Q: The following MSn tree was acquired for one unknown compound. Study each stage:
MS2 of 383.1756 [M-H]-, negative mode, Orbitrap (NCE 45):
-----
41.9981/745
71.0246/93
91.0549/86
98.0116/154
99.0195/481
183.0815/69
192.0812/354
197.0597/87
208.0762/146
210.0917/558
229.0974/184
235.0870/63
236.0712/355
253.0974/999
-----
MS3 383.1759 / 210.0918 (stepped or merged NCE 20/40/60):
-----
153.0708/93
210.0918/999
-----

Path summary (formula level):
C25H23N2O2-, minus C11H11NO gives C14H12NO-
{"formula": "C25H24N2O2", "smiles": "O=C(CNC(=O)c1ccc(-c2ccccc2)cc1)NC1CCCc2ccccc21"}
